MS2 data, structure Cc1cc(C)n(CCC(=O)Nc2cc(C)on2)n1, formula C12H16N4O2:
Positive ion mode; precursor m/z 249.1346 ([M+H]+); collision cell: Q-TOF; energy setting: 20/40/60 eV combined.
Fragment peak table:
97.077:100[C5H9N2+] 99.056:43[C4H7N2O+] 108.045:10 109.077:5[C6H9N2+] 111.056:24[C5H7N2O+] 135.056:14[C7H7N2O+] 151.087:62[C8H11N2O+] 153.067:96[C7H9N2O2+]
CCS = 156.6
